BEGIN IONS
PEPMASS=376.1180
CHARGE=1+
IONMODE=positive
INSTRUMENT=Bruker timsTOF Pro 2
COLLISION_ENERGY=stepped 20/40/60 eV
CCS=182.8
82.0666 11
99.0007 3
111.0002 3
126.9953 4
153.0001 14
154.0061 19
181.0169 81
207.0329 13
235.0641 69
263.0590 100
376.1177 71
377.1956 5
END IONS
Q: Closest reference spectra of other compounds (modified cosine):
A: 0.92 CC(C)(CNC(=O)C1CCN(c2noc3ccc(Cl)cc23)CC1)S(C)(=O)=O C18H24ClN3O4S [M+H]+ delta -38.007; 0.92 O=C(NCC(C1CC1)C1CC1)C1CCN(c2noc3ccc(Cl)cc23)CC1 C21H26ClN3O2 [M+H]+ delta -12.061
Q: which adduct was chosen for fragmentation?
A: [M+H]+
Q: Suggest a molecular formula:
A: C17H18ClN5O3
Q: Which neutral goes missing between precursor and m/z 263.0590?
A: C4H7N3O
Q: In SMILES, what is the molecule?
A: CC(NC(=O)C1CCN(c2noc3ccc(Cl)cc23)CC1)c1ncon1
